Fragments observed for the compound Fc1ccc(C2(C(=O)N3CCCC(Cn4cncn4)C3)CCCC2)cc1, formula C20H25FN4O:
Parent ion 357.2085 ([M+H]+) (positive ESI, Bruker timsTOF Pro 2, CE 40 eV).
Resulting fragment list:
163.093:999[C11H12F+] 109.045:853[C7H6F+] 98.097:51[C6H12N+] 83.029:26
CCS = 187.0
